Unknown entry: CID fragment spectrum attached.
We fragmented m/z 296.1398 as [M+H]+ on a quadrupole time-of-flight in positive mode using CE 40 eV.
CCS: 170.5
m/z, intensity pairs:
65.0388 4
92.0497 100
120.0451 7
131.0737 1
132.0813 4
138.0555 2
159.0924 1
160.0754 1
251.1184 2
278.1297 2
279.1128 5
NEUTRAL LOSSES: H3N (ammonia) to 279.1128
FORMULA: C17H17N3O2
GROUPS: amide; benzene ring; pyridine
SMILES: Cc1cccc(C(=O)N2CCCc3c(C(N)=O)cccc32)n1
NAME: 1-(6-methylpyridine-2-carbonyl)-1,2,3,4-tetrahydroquinoline-5-carboxamide
